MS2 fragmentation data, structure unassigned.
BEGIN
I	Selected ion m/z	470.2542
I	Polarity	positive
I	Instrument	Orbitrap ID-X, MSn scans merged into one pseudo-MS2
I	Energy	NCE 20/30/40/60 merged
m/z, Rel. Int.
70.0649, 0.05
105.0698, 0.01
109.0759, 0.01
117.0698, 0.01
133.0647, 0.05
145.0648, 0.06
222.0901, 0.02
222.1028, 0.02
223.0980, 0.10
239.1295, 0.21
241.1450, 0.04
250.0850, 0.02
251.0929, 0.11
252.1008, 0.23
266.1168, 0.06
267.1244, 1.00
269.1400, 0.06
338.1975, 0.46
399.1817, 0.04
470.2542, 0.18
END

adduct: [M+H]+
formula: C28H31N5O2
smiles: CC1(C)C(=O)N(C2CCc3c(O)cccc32)c2nc(Nc3cccc(CN4CCCC4)c3)ncc21
